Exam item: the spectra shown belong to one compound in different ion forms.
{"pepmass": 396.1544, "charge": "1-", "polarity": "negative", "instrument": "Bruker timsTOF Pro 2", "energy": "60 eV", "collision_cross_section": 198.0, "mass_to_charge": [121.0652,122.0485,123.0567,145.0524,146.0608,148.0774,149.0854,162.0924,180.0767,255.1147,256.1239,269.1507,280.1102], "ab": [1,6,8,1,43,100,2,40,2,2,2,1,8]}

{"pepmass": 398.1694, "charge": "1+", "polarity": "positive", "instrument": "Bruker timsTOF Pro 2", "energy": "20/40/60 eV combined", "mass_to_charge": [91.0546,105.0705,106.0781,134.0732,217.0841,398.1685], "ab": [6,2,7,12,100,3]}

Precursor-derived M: 397.1617 from 396.1544 as [M-H]-, 397.1621 from 398.1694 as [M+H]+.
Which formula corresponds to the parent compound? C19H22F3N3O3
Major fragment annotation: from the [M+H]+ precursor, 217.0841 C11H12F3O+; 91.0546 C7H7+
What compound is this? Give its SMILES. Cc1cc(CN(C)C(=O)c2nc(C)c(C)[nH]c2=O)cc(C)c1OCC(F)(F)F
